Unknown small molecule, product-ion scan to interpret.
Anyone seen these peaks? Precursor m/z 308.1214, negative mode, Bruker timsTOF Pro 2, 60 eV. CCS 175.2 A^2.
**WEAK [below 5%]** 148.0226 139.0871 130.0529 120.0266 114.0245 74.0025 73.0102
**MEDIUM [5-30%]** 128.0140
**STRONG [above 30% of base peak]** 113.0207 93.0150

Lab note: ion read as [M-H]-, so M = 308.1214 + 1.0073 = 309.1287 Da.
Mass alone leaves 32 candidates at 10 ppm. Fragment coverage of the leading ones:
C15H17F2N3O2 -0.7 ppm, 100%
C10H18ClF2N7 +2.1 ppm, 97%
C8H17F2N9S -2.9 ppm, 90%
C13H16F5N3 +7.2 ppm, 95%
C15H20FN3OS -7.9 ppm, 100%
Rather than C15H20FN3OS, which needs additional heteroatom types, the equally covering C15H17F2N3O2 is selected (-0.7 ppm, RDBE 8).
Product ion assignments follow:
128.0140 C8H2NO-, loss of C7H14F2N2O
113.0207 C6H3F2-, loss of C9H13N3O2
93.0150 C6H2F-, loss of C9H14FN3O2
Fragmentation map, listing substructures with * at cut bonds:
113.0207 *c1cc(F)ccc1F
The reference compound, O=C1CN(C(=O)NCc2cc(F)ccc2F)CN1CC1CC1, has the formula C15H17F2N3O2.
